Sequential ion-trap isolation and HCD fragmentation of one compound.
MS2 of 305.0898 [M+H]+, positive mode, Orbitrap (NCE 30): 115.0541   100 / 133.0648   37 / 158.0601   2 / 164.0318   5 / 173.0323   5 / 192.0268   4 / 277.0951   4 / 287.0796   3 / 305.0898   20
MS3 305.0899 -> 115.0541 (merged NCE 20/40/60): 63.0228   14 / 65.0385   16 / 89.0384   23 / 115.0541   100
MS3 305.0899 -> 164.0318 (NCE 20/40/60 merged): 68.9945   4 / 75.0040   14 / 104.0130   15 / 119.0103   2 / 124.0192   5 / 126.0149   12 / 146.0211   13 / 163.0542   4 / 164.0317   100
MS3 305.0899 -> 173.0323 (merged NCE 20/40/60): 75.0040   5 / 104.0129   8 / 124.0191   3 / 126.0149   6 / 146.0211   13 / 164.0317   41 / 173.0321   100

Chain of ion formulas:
C16H12F3N2O+ -(C7H5F3N2O)-> C9H7+
C16H12F3N2O+ -(C9H8O)-> C7H4F3N2+
Question: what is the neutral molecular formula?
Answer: C16H11F3N2O
Question: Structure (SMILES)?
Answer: FC(F)(F)c1ccc(C2=NC3c4ccccc4CC3O2)nc1
